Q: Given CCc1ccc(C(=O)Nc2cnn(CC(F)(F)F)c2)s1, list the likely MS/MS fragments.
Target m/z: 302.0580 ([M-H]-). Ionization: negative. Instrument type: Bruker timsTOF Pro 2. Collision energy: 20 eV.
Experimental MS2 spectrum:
dominant, over 30%	302.0583 [C12H11F3N3OS-] 170.0175 [C6H2F2N3O-] 190.0238 [C6H3F3N3O-]
intermediate, 5 to 30%	111.0281 163.0126
minor, up to 5%	143.0064 122.0159 [C5HFN3-] 219.0467 150.0103 [C6HFN3O-]
CCS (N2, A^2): 169.4
